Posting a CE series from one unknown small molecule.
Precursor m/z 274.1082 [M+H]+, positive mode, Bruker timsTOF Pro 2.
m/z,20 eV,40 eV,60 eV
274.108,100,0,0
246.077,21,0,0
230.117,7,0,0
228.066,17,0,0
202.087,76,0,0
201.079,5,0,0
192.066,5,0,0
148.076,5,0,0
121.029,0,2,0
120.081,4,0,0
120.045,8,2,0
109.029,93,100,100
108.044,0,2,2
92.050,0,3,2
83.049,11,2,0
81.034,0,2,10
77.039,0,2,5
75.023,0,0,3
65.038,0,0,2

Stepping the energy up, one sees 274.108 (C15H16NO4+) lose its lead to 109.029 (C6H5O2+).
1. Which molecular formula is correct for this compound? C15H15NO4
2. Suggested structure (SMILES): CCOC(=O)c1ccc(NC(=O)c2occc2C)cc1
